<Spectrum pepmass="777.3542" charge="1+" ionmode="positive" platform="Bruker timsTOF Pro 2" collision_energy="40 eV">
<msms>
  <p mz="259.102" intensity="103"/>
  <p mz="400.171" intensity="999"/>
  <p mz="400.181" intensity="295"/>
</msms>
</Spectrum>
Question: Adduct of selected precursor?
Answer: [2M+Na]+
Question: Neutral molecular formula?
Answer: C20H27NO6
Question: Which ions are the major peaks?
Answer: 400.171 C20H27NNaO6+
